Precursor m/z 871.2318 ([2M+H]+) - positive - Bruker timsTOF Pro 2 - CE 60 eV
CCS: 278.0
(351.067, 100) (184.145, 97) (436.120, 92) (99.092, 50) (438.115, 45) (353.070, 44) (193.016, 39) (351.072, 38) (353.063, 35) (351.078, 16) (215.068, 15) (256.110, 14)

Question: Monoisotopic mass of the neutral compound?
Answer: 435.1132
Question: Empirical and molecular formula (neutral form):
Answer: C19H22ClN5O3S
Question: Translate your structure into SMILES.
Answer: O=C(CN1CCN(C(=O)CSc2nnc(-c3ccccc3Cl)o2)CC1)NC1CC1
